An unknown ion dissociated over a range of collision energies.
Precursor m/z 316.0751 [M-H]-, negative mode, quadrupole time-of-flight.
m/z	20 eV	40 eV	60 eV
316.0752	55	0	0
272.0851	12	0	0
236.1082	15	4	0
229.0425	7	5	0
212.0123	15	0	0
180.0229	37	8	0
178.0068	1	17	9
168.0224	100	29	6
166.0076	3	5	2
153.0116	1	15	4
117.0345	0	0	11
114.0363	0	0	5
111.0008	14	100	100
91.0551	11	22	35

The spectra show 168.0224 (C8H7ClNO-) as the strongest signal at low energy, with 111.0008 (C6H4Cl-) taking its place at high energy.
FORMULA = C17H16ClNO3
SMILES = O=C(O)CN(CCc1ccccc1)C(=O)c1ccc(Cl)cc1
